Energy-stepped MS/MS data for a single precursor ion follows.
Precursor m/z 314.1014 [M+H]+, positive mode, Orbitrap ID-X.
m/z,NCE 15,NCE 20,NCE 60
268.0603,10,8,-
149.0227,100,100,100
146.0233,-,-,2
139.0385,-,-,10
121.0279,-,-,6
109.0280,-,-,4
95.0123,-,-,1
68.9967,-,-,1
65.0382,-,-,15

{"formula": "C17H15NO5", "smiles": "CCOC(=O)c1ccccc1NC(=O)c1ccc2c(c1)OCO2", "name": "ethyl 2-[(1,3-benzodioxol-5-ylcarbonyl)amino]benzoate"}
